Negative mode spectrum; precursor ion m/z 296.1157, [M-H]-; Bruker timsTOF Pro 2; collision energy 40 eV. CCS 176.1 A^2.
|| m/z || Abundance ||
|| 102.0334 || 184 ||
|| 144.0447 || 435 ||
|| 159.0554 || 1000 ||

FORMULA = C15H15N5O2
FRAGMENTS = 159.0554 C9H7N2O-, 144.0447 C9H6NO-
SMILES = n1(C)ccnc1CNC(=O)Nc1cc(-c2ccccc2)on1
